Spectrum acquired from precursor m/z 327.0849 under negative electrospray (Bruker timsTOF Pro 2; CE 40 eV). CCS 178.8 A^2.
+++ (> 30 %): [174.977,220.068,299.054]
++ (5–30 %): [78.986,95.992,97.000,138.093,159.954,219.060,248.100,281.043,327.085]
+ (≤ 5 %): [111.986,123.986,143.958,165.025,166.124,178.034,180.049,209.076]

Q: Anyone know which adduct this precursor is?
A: [M-H]-
Q: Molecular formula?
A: C14H20N2O3S2
Q: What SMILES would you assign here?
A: CS(=O)(=O)c1ccsc1NC(=O)C1CCN(C2CC2)CC1
